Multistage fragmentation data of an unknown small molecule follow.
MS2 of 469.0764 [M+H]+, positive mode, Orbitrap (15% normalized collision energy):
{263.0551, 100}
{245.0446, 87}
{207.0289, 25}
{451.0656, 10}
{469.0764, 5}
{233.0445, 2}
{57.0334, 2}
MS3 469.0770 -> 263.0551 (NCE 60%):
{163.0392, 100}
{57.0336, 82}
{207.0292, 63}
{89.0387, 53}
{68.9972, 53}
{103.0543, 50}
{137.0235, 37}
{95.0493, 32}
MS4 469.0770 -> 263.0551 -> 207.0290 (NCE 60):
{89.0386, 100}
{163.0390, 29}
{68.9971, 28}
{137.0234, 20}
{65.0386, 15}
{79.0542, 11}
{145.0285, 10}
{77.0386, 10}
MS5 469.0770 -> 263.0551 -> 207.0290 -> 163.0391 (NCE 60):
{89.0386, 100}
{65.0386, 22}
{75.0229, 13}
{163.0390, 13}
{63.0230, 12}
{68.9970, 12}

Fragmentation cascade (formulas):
C23H17O11+ -(C10H6O5)-> C13H11O6+ -(C3H4O)-> C10H7O5+ -(CO2)-> C9H7O3+
- So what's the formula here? C23H16O11
- Which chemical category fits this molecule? Organoheterocyclic compounds > Benzopyrans > 1-benzopyrans
- Substance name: cromolyn
- Molecular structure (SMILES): O=C(O)c1cc(=O)c2c(OCC(O)COc3cccc4oc(C(=O)O)cc(=O)c34)cccc2o1
